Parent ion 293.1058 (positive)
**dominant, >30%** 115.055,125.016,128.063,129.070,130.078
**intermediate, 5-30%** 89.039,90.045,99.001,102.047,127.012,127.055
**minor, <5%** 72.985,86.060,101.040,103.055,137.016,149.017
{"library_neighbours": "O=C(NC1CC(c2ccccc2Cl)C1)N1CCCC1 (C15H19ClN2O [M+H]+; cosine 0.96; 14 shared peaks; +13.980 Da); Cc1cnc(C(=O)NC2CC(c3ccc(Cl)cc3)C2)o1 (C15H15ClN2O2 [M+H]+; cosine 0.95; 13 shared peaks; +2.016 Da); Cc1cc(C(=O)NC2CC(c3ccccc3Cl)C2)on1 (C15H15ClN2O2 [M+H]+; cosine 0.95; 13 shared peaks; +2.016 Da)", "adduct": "[M+H]+", "neutral_mass": "292.0979", "formula": "C15H17ClN2O2", "rdbe": "8", "groups": "imide, urea, benzene ring, aryl chloride", "smiles": "CC1C(=O)N(C2CC(c3ccc(Cl)cc3)C2)C(=O)N1C", "name": "(5S)-1,5-dimethyl-3-[(1r,3r)-3-(4-chlorophenyl)cyclobutyl]imidazolidine-2,4-dione", "instrument": "Bruker timsTOF Pro 2", "collision_energy": "60 eV", "ccs": "173.0"}
